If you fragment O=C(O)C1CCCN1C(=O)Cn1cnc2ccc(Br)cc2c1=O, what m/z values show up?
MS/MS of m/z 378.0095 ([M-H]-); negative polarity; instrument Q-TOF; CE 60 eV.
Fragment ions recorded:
78.918 100 Br-
222.951 64 C8H4BrN2O-
114.055 15 C5H8NO2-
143.025 8 C8H3N2O-
CCS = 256.6
